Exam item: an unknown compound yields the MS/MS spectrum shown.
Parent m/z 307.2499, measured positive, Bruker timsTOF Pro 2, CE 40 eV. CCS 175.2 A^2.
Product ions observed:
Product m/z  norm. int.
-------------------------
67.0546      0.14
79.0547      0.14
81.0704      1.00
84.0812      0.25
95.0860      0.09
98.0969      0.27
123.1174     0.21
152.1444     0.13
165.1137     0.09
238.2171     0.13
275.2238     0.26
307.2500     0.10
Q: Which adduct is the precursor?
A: [M+H]+
Q: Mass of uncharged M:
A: 306.2420
Q: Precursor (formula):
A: C17H31N4O+
Q: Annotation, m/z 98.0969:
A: C6H12N+
Q: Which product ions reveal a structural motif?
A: 84.0812 = tetrahydropyridinium (piperidine type)
Q: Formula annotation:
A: C17H30N4O
Q: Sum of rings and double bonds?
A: 5
Q: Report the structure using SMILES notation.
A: COCCC1(CN2CCC(n3cncn3)CC2)CCCCC1
